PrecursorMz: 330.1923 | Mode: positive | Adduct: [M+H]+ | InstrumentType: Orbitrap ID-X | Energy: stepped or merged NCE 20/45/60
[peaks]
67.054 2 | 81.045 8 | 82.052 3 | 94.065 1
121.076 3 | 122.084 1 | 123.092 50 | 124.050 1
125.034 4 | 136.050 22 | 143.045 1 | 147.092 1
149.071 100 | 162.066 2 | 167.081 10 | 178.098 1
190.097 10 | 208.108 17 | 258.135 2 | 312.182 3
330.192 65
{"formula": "C17H23N5O2", "precursor_ion": "C17H24N5O2+", "fragments": "149.071 C8H9N2O+, 136.050 C6H6N3O+, 123.092 C7H11N2+", "smiles": "Cn1nc(C2CCCOC2)cc1NC(=O)c1cnc2n1CCCC2"}
